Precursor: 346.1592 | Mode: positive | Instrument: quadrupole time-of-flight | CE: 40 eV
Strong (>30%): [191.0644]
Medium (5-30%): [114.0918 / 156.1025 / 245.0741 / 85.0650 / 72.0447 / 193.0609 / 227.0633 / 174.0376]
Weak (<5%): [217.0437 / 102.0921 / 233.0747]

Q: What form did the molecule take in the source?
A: [M+H]+
Q: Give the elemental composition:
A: C18H23N3O2S
Q: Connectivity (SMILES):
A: Cc1csc(-c2cccc(NC(=O)CCNC(=O)C(C)(C)C)c2)n1
